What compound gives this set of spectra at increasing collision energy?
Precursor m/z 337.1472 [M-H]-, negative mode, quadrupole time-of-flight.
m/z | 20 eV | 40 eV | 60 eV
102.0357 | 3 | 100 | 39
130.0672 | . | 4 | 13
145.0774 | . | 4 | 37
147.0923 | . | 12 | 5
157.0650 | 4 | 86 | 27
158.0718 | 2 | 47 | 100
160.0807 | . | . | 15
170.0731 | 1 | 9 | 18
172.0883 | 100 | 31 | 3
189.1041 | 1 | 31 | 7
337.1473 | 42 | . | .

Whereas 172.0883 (C10H10N3-) is the most intense fragment under gentle conditions, 158.0718 (C9H8N3-) prevails under harsh ones.
1. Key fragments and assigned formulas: 172.0883 C10H10N3-, 158.0718 C9H8N3-
2. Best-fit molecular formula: C19H19FN4O
3. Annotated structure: Cc1nc(-c2ccccc2)n(CC(=O)NCCc2ccc(F)cc2)n1
